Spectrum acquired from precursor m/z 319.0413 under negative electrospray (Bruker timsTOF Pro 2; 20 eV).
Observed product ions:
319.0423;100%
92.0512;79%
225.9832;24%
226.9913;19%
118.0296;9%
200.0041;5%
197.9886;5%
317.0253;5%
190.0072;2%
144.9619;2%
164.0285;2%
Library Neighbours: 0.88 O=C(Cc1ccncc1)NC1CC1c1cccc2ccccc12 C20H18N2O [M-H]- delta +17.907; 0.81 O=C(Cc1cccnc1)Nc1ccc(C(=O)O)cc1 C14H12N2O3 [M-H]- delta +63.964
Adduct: [M-H]-
Formula: C16H14Cl2N2O
Groups: amide; benzene ring; pyridine; aryl chloride
Smiles: O=C(Cc1cccnc1)NC1(c2ccc(Cl)c(Cl)c2)CC1
